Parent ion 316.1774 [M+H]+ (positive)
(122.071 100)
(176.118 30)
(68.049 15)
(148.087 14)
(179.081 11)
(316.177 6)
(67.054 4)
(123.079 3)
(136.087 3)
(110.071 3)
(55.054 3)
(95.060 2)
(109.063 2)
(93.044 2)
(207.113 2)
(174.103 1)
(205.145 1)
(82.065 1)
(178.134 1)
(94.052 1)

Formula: C16H21N5O2
Precursor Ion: C16H22N5O2+
Fragments: 176.118 C10H14N3+, 122.071 C6H8N3+, 68.049 C4H6N+
Smiles: Cc1cc(N2CCC(N3CC(=O)N(C4CC4)C3=O)CC2)ncn1
Instrument: Orbitrap ID-X
Collision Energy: NCE 60
